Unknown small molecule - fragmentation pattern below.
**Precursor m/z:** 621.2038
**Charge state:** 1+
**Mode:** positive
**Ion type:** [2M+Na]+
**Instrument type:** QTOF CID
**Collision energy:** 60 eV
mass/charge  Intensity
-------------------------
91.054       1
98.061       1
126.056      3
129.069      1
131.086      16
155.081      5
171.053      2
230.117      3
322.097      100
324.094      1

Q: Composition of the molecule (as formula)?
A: C16H14FN3O2
Q: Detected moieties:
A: amide; lactam; benzene ring; pyridine; aryl fluoride
Q: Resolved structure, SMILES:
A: O=C(NC1CCN(c2ccccc2F)C1=O)c1ccccn1
